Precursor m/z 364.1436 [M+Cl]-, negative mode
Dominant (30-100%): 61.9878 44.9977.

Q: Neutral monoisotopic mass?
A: 329.1739
Q: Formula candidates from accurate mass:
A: C10H25ClFN7O2 (-0.1 ppm), C18H23N3O3 (+0.8 ppm), C11H23N9OS (-1.3 ppm), C14H27F3NO2P (+3.2 ppm), C15H30ClF2NS (-4.1 ppm); 18 CHNOPSFCl formulas within 5 ppm
Q: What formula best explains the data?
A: C18H23N3O3
Q: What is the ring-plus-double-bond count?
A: 9
Q: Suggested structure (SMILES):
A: O=C(COCc1ccccc1)NC1CC(Cn2ccnc2)CC1O
Q: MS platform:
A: Orbitrap ID-X
Q: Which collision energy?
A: NCE 60
